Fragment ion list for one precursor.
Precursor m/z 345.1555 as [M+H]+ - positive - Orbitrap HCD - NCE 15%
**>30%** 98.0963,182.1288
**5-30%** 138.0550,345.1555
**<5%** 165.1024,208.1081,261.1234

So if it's [M+H]+, the molecule itself is 345.1555 - 1.0073 = 344.1482 Da.
Mass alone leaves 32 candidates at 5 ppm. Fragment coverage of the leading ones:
C17H20N4O4 -0.7 ppm, 100%
C12H21ClN8O2 +1.8 ppm, 100%
C11H21N8O3P +2.3 ppm, 100%
Result: C17H20N4O4 (-0.7 ppm, RDBE 10). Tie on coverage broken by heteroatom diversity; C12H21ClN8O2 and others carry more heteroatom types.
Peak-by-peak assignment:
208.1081 C10H14N3O2+, loss of C7H7NO2
182.1288 C9H16N3O+, loss of C8H5NO3
138.0550 C7H8NO2+, loss of C10H13N3O2
98.0963 C6H12N+, loss of C11H9N3O4
Our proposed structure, Cc1noc(C2(NC(=O)Nc3ccc4c(c3)OCO4)CCCCC2)n1, matches the formula C17H20N4O4.
